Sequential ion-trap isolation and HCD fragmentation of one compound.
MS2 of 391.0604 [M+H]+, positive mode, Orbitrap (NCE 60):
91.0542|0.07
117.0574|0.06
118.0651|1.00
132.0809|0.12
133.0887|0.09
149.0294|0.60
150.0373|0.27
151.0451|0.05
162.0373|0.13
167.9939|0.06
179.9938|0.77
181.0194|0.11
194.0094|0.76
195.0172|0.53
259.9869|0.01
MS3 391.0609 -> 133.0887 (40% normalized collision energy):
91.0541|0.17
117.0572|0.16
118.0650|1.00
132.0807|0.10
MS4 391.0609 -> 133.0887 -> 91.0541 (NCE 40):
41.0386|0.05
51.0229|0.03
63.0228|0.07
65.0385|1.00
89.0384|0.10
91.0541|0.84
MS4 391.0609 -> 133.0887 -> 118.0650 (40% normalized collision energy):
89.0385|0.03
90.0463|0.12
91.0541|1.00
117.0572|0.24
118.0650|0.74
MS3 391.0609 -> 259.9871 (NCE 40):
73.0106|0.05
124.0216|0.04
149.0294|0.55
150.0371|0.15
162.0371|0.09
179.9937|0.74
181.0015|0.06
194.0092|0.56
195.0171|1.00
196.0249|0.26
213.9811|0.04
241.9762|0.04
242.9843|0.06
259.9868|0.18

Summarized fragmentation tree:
C18H19N2O2S3+ -(C9H8NO2S3)-> C9H11N+ -(C2H4N)-> C7H7+
C18H19N2O2S3+ -(C9H8NO2S3)-> C9H11N+ -(CH3)-> C8H8N+
C18H19N2O2S3+ -(C9H9N)-> C9H10NO2S3+
Q: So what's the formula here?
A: C18H18N2O2S3
Q: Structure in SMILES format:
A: s1c(-c2nc(C)cs2)cc(S(=O)(=O)N2c3ccccc3CC2C)c1C
